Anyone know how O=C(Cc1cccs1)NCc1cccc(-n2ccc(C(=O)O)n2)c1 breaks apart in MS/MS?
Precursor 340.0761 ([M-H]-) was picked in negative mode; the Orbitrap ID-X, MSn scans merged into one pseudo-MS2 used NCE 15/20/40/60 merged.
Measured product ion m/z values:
296.0860 (100%) 198.0672 (34%) 41.9984 (20%) 97.0118 (17%) 156.0693 (7%) 96.0039 (6%) 340.0756 (5%) 172.0882 (5%) 170.0724 (4%) 65.0144 (3%) 50.0035 (3%) 155.0615 (3%)
